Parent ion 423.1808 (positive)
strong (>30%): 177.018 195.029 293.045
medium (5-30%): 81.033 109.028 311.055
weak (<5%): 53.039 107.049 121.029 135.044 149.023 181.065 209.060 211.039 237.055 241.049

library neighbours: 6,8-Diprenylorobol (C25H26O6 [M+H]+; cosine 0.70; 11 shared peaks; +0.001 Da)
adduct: [M+H]+
formula: C25H26O6
fragments: 311.055 C17H11O6+, 293.045 C17H9O5+, 109.028 C6H5O2+, 81.033 C5H5O+
class: Phenylpropanoids and polyketides > Isoflavonoids > Isoflavans
smiles: CC(C)=CCc1c(O)c(CC=C(C)C)c2occ(-c3ccc(O)cc3O)c(=O)c2c1O
name: 8-prenylluteone
main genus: Erythrina
instrument: Orbitrap ID-X
collision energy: NCE 60
